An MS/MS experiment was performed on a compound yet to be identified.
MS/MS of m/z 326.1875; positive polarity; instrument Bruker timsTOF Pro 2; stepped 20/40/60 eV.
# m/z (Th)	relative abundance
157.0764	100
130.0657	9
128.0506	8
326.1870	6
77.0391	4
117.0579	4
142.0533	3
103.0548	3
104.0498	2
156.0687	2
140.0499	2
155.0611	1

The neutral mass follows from [M+H]+ as 326.1875 - 1.0073 = 325.1802 Da.
Accurate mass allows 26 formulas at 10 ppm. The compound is C19H23N3O2 (+3.7 ppm, 10 rings plus double bonds).
Top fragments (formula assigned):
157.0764 C10H9N2+, loss of C9H15NO2
130.0657 C9H8N+, loss of C10H16N2O2
128.0506 C9H6N+, loss of C10H18N2O2
77.0391 C6H5+, loss of C13H19N3O2; phenyl
Q: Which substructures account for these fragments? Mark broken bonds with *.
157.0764 *Cc1cnn(-c2ccccc2)c1
77.0391 *c1ccccc1
Conclusion: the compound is C1CCC2C(C1)CC(C(=O)O)N2Cc1cnn(-c2ccccc2)c1, formula C19H23N3O2.
